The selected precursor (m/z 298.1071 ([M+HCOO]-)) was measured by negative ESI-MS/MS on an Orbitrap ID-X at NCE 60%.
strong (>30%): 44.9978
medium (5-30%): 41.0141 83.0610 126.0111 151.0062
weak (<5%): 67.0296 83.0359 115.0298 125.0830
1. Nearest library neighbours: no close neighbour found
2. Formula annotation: C11H16ClN5
3. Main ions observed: 151.0062 C7H4ClN2-, 126.0111 C6H5ClN-, 83.0610 C4H7N2-, 83.0359 C2H3N4-, 41.0141 CHN2-
4. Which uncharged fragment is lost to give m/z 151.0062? C5H13N3O2
5. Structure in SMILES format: Clc1ccc(NC(N)=NC(N)=NC(C)C)cc1
6. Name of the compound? chlorguanide
